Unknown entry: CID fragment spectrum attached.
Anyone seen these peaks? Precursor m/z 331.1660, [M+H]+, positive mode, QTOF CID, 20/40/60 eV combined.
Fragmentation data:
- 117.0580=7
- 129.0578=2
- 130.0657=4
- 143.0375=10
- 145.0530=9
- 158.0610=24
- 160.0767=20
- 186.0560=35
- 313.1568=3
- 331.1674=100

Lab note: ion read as [M+H]+, so M = 331.1660 - 1.0073 = 330.1587 Da.
Mass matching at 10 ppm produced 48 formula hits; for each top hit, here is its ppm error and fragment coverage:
C9H24FN6O4P +2.0 ppm, 78%
C18H22N2O4 +2.3 ppm, 100%
C16H19FN6O -5.2 ppm, 67%
C12H23N6O3P +5.4 ppm, 46%
C11H19FN8O3 +7.0 ppm, 46%
Best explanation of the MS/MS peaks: C18H22N2O4 (+2.3 ppm, RDBE 9).
Interpretation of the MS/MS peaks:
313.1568 C18H21N2O3+, loss of water (H2O)
186.0560 C11H8NO2+, loss of C7H15NO2
160.0767 C10H10NO+, loss of C8H13NO3
158.0610 C10H8NO+, loss of C8H15NO3
145.0530 C9H7NO+, loss of C9H16NO3
143.0375 C9H5NO+, loss of C9H18NO3
130.0657 C9H8N+, loss of C9H15NO4
117.0580 C8H7N+, loss of C10H16NO4
Which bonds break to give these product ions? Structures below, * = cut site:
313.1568 *C1(CN(C)C(=O)c2c(OC)cnc3ccccc23)CCOCC1
186.0560 *C(=O)c1c(OC)cnc2ccccc12
160.0767 *c1c(OC)cnc2ccccc12
158.0610 *c1c(OC)cnc2ccccc12
Compound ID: N-[(4-hydroxyoxan-4-yl)methyl]-3-methoxy-N-methylquinoline-4-carboxamide; molecular formula C18H22N2O4; SMILES n1cc(OC)c(C(=O)N(C)CC2(O)CCOCC2)c2ccccc12
